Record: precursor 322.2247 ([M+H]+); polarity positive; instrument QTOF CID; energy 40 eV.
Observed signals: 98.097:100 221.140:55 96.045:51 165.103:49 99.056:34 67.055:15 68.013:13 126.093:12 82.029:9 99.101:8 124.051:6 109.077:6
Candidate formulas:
C13H28FN5O3 (-0.6 ppm), C16H27N5O2 (+3.0 ppm), C16H35NOS2 (+4.4 ppm), C11H25F2N9 (-8.3 ppm); 10 CHNOPSFCl formulas within 10 ppm
Which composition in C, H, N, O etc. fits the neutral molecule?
C16H27N5O2
Formula, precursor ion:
C16H28N5O2+
Unsaturation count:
6
Translate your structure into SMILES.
CCn1nncc1C(=O)N(C)C1CCCC1N1CCC(OC)C1
